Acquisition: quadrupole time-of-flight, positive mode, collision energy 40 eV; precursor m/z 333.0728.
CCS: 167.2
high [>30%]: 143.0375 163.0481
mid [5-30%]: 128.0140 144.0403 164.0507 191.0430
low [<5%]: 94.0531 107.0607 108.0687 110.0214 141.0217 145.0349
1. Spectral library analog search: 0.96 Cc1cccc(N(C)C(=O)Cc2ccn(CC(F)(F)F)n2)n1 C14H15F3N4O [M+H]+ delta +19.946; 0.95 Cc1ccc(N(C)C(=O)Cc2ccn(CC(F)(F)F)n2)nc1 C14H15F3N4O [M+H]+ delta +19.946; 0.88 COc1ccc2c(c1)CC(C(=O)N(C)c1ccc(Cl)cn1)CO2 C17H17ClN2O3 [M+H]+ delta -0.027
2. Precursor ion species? [M+H]+
3. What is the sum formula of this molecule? C13H12ClF3N4O
4. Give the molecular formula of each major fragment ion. 163.0481 C6H6F3N2+; 143.0375 C6H8ClN2+; 128.0140 C8H2NO+
5. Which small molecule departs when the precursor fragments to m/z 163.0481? C7H7ClN2O
6. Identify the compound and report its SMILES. c1(N(C)C(=O)Cc2ccn(CC(F)(F)F)n2)ccc(Cl)cn1
